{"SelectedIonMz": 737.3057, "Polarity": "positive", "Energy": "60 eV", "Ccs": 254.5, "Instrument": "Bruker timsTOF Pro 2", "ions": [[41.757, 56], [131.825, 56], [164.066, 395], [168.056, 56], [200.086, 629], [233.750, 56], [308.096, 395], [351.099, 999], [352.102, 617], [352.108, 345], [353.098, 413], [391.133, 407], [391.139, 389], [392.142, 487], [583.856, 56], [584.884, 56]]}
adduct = [2M+H]+
neutral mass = 368.1485
formula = C19H20N4O4
fragments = 168.056 C10H6N3+
name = rac-(2R,5S)-5-[3-(6-methoxyquinolin-2-yl)-1,2,4-oxadiazol-5-yl]-N,N-dimethyloxolane-2-carboxamide
smiles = COc1ccc2nc(-c3noc(C4CCC(C(=O)N(C)C)O4)n3)ccc2c1
